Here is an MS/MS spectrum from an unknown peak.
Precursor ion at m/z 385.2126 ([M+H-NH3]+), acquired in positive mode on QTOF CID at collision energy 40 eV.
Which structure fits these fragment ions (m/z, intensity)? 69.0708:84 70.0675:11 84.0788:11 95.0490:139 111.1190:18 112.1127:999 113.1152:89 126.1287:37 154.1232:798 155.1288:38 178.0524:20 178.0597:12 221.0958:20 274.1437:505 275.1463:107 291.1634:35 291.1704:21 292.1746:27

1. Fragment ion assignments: 274.1437 C16H20NO3+; 154.1232 C9H16NO+; 126.1287 C8H16N+; 112.1127 C7H14N+; 95.0490 C6H7O+; 69.0708 C5H9+
2. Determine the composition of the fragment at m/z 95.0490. C6H7O+
3. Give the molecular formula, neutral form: C22H31N3O4
4. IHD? 9
5. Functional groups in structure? amide; benzene ring; piperidine
6. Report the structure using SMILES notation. C(C(N)=O)C1(NC(=O)c2ccc(OCC(=O)N3C(C)CCCC3C)cc2)CCC1
